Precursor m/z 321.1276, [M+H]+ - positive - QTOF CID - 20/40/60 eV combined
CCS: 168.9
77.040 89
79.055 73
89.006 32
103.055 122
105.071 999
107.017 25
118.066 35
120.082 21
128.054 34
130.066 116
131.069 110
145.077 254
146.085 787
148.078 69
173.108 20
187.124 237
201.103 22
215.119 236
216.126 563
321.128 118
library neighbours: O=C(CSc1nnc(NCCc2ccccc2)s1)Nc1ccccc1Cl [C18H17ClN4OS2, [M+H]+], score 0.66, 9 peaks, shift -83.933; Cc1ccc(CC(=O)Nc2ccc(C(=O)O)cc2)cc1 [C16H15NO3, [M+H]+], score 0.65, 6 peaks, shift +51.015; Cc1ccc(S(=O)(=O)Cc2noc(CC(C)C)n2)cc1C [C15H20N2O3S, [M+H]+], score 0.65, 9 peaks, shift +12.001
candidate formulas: C16H20N2O3S (+2.7 ppm), C15H22ClFO4 (+3.9 ppm), C14H22FO5P (+4.5 ppm); 56 CHNOPSFCl formulas within 10 ppm
formula: C16H20N2O3S
fragments: 216.126 C13H16N2O+, 187.124 C12H15N2+, 146.085 C9H10N2+, 145.077 C9H9N2+, 105.071 C8H9+
rdbe: 8
smiles: c1(Cc2noc(C(C)(C)S(=O)(=O)C3CC3)n2)ccccc1C
